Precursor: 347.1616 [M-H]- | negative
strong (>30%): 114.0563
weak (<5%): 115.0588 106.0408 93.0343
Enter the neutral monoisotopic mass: 348.1685
Which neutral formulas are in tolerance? C18H24N2O5 (+1.0 ppm), C21H23F3O (-3.5 ppm), C12H25N6O4P (+4.0 ppm), C21H26ClFO (+9.3 ppm), C20H26FO2P (+9.9 ppm); 55 CHNOPSFCl formulas within 10 ppm
Determine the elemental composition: C18H24N2O5
Which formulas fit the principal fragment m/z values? 114.0563 C5H8NO2-
rdbe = 8
Annotated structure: CCOc1ccccc1C(CC(=O)N1CCCC1C(=O)O)NC(C)=O
Instrument: Bruker timsTOF Pro 2
Which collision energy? 60 eV
CCS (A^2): 183.7
